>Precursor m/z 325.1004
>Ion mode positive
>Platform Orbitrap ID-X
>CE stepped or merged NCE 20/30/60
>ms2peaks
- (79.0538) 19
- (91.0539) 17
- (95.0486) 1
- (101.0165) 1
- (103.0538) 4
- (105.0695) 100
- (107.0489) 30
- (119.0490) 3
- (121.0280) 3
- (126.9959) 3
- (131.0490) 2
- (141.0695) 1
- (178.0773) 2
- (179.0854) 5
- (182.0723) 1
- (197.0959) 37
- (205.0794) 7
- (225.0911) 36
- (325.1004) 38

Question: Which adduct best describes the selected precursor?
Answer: [M+H]+
Question: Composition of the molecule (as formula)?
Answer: C18H16N2O2S
Question: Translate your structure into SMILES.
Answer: O=C(Nc1nccs1)c1ccccc1OCCc1ccccc1
